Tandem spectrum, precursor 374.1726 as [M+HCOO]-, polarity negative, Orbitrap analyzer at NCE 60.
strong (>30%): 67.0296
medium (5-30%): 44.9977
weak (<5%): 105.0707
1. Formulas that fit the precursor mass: C11H23N9OS (-0.7 ppm), C18H23N3O3 (+1.4 ppm), C15H24FN3O4 (-2.1 ppm), C16H28NO4P (-3.6 ppm), C17H28ClNO3 (-4.2 ppm); 17 CHNOPSFCl formulas within 5 ppm
2. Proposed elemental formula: C18H23N3O3
3. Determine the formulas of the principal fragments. 67.0296 C3H3N2-; 44.9977 CHO2-
4. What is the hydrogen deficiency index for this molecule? 9
5. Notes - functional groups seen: carboxylic acid, alcohol, secondary amine, benzene ring, pyrazole
6. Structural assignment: Cc1ccccc1CNC1CC(Cn2cc(C(=O)O)cn2)CC1O
